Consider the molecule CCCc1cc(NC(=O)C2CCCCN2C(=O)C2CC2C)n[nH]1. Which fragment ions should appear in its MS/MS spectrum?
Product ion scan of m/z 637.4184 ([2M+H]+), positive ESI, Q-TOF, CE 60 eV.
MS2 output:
strong (>30%): 84.0808 [C5H10N+] 166.1236 [C10H16NO+] 194.1187 [C11H16NO2+]
medium (5-30%): 83.0489 [C5H7O+]
Collision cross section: 266.8
